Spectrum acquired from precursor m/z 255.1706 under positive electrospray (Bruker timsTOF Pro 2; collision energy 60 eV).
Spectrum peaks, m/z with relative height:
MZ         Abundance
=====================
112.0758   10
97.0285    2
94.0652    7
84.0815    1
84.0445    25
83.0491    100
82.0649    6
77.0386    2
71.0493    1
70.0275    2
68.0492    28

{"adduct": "[M+H]+", "formula": "C13H22N2O3", "smiles": "C1(C)(C)CN(C(=O)C23CNCC2CCO3)CCO1"}
